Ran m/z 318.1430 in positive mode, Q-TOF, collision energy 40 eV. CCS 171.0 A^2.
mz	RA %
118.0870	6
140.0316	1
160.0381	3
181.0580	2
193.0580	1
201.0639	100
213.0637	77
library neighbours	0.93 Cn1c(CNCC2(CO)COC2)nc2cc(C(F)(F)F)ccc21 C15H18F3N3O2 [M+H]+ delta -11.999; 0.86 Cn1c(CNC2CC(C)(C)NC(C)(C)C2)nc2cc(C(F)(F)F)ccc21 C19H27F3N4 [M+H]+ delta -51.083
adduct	[M+H]+
neutral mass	317.1351
formula	C14H18F3N3O2
smiles	Cn1c(CNC(C)(CO)CO)nc2cc(C(F)(F)F)ccc21
